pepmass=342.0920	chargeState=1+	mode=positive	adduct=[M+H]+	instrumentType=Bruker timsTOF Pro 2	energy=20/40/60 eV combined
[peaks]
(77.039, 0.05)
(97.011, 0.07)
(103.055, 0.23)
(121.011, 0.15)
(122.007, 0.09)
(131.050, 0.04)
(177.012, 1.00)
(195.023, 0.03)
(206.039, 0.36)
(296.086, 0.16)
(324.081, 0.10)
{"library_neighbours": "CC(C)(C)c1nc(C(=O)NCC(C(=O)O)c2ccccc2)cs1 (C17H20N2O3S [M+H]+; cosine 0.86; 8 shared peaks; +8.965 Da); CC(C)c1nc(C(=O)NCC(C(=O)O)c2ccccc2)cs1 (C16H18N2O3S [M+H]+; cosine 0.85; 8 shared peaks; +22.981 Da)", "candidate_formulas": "C17H15N3O3S (+3.8 ppm), C20H11F4N (+5.8 ppm), C8H18F3N3O6S (-6.2 ppm), C13H19Cl2F2N3O (-7.6 ppm), C16H14F3NO4 (-8.1 ppm); 82 CHNOPSFCl formulas within 10 ppm", "formula": "C17H15N3O3S", "precursor_ion": "C17H16N3O3S+", "fragments": "324.081 C17H14N3O2S+, 296.086 C16H14N3OS+, 206.039 C9H8N3OS+, 177.012 C8H5N2OS+, 103.055 C8H7+", "diagnostic_ions": "77.039 = phenyl", "smiles": "O=C(NCC(C(=O)O)c1ccccc1)c1cc(-c2cccs2)[nH]n1"}
